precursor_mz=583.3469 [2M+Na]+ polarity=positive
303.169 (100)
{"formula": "C15H24N2O3", "fragments": "303.169 C15H24N2NaO3+", "instrument": "Bruker timsTOF Pro 2", "collision_energy": "60 eV", "ccs": "240.1"}
